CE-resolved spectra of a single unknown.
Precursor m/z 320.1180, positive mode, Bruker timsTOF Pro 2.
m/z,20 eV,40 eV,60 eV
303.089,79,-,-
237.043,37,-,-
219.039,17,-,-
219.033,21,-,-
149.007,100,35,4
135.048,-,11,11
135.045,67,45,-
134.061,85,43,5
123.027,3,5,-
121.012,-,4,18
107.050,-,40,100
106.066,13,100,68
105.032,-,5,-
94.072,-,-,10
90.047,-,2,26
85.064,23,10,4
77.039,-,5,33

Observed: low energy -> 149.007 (C8H5OS+) base peak; high energy -> 107.050 (C7H7O+) base peak.
- Precursor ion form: [M+H]+
- Annotate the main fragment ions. 303.089 C14H15N4O2S+, 219.033 C9H7N4OS+, 149.007 C8H5OS+, 121.012 C7H5S+, 107.050 C7H7O+, 106.066 C7H8N+, 90.047 C7H6+, 85.064 C5H9O+
- Which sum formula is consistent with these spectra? C14H17N5O2S
- Output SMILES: NC(=O)c1ccc(CSc2nnnn2C2CCOCC2)cc1
